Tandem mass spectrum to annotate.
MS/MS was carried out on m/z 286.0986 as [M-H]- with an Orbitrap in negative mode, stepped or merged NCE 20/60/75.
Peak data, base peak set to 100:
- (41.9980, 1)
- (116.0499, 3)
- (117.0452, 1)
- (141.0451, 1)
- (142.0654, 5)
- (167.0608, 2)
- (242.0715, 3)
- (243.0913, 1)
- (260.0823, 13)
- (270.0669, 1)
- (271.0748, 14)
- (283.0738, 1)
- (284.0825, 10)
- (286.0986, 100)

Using [M-H]-, the arithmetic 286.0986 + 1.0073 gives 287.1059 Da for M.
The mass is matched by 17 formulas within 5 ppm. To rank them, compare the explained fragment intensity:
C18H13N3O +0.1 ppm, 100%
C8H11F2N9O +1.4 ppm, 100%
C10H17N5O3S +2.3 ppm, 100%
C7H18FN5O4S -1.7 ppm, 96%
Tied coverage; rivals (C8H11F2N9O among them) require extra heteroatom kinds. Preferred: C18H13N3O, +0.1 ppm, RDBE 14.
Going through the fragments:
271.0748 C17H9N3O-, loss of CH3
260.0823 C16H10N3O-, loss of acetylene (C2H2)
142.0654 C10H8N-, loss of C8H4N2O
116.0499 C8H6N-, loss of C10H6N2O
Here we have Parvine, C18H13N3O, whose SMILES is O=c1c2cnccc2cc2n1CCc1c-2[nH]c2ccccc12.
Which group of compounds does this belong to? Organoheterocyclic compounds > Indoles and derivatives
